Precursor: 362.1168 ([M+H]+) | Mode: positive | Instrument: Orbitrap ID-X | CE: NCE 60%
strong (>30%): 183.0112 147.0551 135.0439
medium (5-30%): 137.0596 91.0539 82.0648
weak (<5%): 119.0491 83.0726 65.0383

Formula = C17H19N3O4S
Smiles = C1(Oc2cccnn2)CCCN(S(=O)(=O)c2ccc3c(c2)CCO3)C1
